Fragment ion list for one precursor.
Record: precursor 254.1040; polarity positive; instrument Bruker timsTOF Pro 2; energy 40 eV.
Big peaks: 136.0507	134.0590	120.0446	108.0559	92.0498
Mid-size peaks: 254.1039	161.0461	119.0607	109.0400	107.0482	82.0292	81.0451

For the [M+H]+ case the neutral comes to 254.1040 - 1.0073 = 253.0967 Da.
13 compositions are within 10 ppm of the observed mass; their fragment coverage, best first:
C13H11N5O +1.4 ppm, 100%
C10H12FN5O2 -3.1 ppm, 100%
C11H16N3O2P -5.1 ppm, 86%
C12H16ClN3O -5.8 ppm, 86%
C8H11F4N5 +6.6 ppm, 57%
Coverage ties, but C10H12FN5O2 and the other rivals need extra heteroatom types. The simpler C13H11N5O is right (+1.4 ppm; RDBE 11).
Interpreting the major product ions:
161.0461 C7H5N4O+, loss of C6H7N
120.0446 C7H6NO+, loss of C6H6N4
119.0607 C7H7N2+, loss of C6H5N3O
92.0498 C6H6N+, loss of C7H6N4O
Annotated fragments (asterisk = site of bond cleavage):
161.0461 *C(=O)Nc1ccc2nncn2c1
120.0446 *C(=O)c1cncc(C)c1
92.0498 *c1cncc(C)c1
Taken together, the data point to Cc1cncc(C(=O)Nc2ccc3nncn3c2)c1 (C13H11N5O).
